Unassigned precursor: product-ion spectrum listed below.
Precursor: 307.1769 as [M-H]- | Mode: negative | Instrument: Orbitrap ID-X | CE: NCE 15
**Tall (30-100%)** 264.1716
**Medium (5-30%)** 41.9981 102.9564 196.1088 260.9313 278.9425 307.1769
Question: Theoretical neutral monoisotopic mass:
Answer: 308.1848
Question: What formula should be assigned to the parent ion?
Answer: C15H23N4O3-
Question: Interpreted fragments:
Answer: 196.1088 C9H14N3O2-; 41.9981 CNO-
Question: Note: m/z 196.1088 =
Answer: C9H14N3O2-
Question: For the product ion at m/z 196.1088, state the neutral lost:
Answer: C6H9NO
Question: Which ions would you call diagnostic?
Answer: 41.9981 = cyanate
Question: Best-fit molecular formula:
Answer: C15H24N4O3
Question: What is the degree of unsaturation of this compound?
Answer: 6
Question: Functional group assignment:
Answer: urea; pyrimidine
Question: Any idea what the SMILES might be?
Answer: CC(C)(C)n1cc(CNC(=O)NCC2CCC2)c(=O)[nH]c1=O
